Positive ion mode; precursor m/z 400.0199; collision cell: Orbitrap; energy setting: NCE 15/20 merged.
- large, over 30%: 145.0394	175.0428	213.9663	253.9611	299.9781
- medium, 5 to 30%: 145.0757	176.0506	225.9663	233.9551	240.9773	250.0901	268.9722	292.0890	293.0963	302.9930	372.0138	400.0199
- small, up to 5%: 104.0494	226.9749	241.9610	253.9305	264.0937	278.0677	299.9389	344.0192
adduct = [M+H]+
formula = C17H11BrFN5O
smiles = Cc1c(-c2nc(-c3ccccc3)no2)nnn1-c1ccc(Br)cc1F
